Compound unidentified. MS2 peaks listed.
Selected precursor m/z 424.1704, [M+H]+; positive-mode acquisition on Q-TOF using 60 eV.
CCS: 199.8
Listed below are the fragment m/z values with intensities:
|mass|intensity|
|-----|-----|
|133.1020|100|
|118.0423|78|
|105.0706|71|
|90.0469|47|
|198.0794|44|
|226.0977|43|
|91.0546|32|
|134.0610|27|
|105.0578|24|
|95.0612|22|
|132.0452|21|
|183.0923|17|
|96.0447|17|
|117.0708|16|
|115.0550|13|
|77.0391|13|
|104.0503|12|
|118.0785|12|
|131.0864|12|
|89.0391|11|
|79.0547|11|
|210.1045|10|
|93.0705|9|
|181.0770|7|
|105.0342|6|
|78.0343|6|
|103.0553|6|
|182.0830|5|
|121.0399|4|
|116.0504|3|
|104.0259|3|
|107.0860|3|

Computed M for [M+H]+: 424.1704 - 1.0073 = 423.1631
Candidates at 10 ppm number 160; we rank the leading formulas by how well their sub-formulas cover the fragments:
C18H20F3N7O2 +0.2 ppm, 100%
C19H25N3O8 -2.5 ppm, 100%
C23H25N3O3S +3.5 ppm, 100%
Fragment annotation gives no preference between C23H25N3O3S and C19H25N3O8; C23H25N3O3S is the formula (+3.5 ppm, RDBE 13).
Going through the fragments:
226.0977 C13H12N3O+, loss of C10H14O2S
198.0794 C12H10N2O+, loss of C11H16NO2S
133.1020 C10H13+, loss of C13H13N3O3S
91.0546 C7H7+, loss of C16H19N3O3S; benzyl/tropylium
90.0469 C7H6+, loss of C16H20N3O3S
Final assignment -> N-(pyridin-3-yl)-4-[(2,3,5,6-tetramethylbenzenesulfonamido)methyl]benzamide, C23H25N3O3S, Cc1cc(C)c(C)c(S(=O)(=O)NCc2ccc(C(=O)Nc3cccnc3)cc2)c1C
